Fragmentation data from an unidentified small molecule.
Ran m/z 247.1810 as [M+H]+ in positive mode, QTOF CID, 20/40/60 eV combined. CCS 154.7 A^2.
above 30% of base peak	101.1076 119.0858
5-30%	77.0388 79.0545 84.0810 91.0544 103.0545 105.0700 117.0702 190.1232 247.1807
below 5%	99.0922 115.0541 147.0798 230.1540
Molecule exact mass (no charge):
246.1732
Fragment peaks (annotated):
119.0858 C9H11+, 117.0702 C9H9+, 105.0700 C8H9+, 103.0545 C8H7+, 101.1076 C5H13N2+, 91.0544 C7H7+, 84.0810 C5H10N+, 77.0388 C6H5+
List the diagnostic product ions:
91.0544 = benzyl/tropylium; 77.0388 = phenyl
MolecularFormula:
C15H22N2O
RDBE:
6
Functional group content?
amide, secondary amine, benzene ring, piperazine
Any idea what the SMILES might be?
Cc1cccc(CCC(=O)N2CCNC(C)C2)c1
